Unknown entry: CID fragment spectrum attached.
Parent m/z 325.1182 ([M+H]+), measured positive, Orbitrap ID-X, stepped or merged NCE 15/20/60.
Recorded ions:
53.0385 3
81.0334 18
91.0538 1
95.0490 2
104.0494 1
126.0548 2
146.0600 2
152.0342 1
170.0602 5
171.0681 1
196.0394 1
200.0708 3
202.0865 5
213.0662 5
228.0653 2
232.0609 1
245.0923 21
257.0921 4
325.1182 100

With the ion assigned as [M+H]+, the free molecule has mass 325.1182 - 1.0073 = 324.1109.
Tolerance 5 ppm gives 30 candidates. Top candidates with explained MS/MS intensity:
C18H16N2O4 -0.3 ppm, 99%
C9H18FN6O4P -0.6 ppm, 97%
C11H13FN8O3 +4.5 ppm, 99%
Fragment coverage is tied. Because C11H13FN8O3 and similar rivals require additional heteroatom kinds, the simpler C18H16N2O4 is chosen (-0.3 ppm; RDBE 12).
Candidate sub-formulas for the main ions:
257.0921 C14H13N2O3+, loss of C4H4O
245.0923 C13H13N2O3+, loss of C5H4O
213.0662 C12H9N2O2+, loss of C6H8O2
202.0865 C12H12NO2+, loss of C6H5NO2
170.0602 C11H8NO+, loss of C7H9NO3
81.0334 C5H5O+, loss of C13H12N2O3
Fragments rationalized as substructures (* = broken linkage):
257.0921 *CNC(=O)c1cn(-c2ccccc2)c(=O)cc1OC
245.0923 *NC(=O)c1cn(-c2ccccc2)c(=O)cc1OC
213.0662 *NC(=O)c1cn(-c2ccccc2)c(=O)cc1*
202.0865 *c1cn(-c2ccccc2)c(=O)cc1OC
The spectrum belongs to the C18H16N2O4 compound COc1cc(=O)n(-c2ccccc2)cc1C(=O)NCc1ccco1.
